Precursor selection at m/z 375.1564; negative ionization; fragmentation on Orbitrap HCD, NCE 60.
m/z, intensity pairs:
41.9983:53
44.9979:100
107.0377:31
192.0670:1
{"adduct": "[M+HCOO]-", "neutral_mass": "330.1580", "formula": "C18H22N2O4", "fragments": "107.0377 C6H5NO-; 41.9983 CNO-", "diagnostic_ions": "41.9983 = cyanate", "smiles": "CCOc1ccc(NC(=O)NCC2(O)CCCc3occc32)cc1"}
